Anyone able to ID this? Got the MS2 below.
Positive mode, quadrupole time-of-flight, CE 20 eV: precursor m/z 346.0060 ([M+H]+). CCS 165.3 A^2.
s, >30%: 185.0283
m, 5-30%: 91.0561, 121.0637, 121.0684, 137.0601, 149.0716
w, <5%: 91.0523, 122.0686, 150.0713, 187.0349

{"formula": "C14H13Cl2NO3S", "smiles": "c1cc(OC)c(C)cc1S(=O)(=O)Nc1cccc(Cl)c1Cl"}
